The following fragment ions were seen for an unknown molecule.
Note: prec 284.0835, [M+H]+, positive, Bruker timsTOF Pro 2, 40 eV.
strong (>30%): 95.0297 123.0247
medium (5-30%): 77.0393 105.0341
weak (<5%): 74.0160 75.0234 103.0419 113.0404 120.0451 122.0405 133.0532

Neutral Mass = 283.0757
Formula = C15H10FN3O2
Rdbe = 12
Groups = amide, benzene ring, aryl fluoride
Smiles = c1ccc(F)cc1C(=O)Nc1nonc1-c1ccccc1
Name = 3-fluoro-N-(4-phenyl-1,2,5-oxadiazol-3-yl)benzamide
